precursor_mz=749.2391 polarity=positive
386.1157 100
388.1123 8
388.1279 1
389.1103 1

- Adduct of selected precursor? [2M+Na]+
- Elemental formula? C17H21N3O4S
- Instrument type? Bruker timsTOF Pro 2
- Collision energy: 40 eV
- Collision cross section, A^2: 255.4
